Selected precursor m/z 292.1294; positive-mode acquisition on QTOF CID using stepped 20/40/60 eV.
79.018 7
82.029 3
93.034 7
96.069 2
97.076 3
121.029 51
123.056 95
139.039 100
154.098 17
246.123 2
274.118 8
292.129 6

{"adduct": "[M+H]+", "candidate_formulas": "C14H17N3O4 (+0.7 ppm), C12H19F2N3OS (+1.5 ppm), C9H20F3N3O2S (-2.4 ppm), C11H21ClF3NO2 (+2.9 ppm), C9H17F4N3O3 (+5.2 ppm); 24 CHNOPSFCl formulas within 10 ppm", "formula": "C14H17N3O4", "precursor_ion": "C14H18N3O4+", "fragments": "274.118 C14H16N3O3+, 154.098 C7H12N3O+, 139.039 C7H7O3+, 123.056 C6H7N2O+, 121.029 C7H5O2+", "smiles": "c1(C(=O)N(C)Cc2cc(C(=O)O)c(C)o2)cn(C)nc1C"}
